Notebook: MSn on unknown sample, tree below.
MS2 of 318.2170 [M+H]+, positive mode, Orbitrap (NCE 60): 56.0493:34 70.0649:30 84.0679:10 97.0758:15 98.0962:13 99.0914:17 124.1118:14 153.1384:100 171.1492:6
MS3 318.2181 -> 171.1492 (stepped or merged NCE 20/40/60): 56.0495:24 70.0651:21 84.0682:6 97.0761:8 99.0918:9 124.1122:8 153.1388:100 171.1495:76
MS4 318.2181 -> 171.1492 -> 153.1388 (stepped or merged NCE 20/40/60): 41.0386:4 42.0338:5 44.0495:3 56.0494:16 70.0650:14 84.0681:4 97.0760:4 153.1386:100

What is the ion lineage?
C18H28N3O2+ -(C9H9NO)-> C9H19N2O+ -(H2O)-> C9H17N2+
1. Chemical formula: C18H27N3O2
2. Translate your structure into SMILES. O=C(NCCc1ccccc1)N1CCN(CC(O)C2CC2)CC1
